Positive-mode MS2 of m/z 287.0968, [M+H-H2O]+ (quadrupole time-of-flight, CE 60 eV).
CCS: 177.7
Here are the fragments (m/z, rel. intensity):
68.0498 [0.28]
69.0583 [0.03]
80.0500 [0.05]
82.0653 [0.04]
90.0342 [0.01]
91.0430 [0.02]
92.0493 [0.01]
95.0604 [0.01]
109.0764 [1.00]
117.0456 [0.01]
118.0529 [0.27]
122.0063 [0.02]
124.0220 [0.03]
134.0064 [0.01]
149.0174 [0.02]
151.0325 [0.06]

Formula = C11H17FN4O3S
Smiles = Cc1nn(C)c(C)c1S(=O)(=O)N1CC(F)CC1C(N)=O
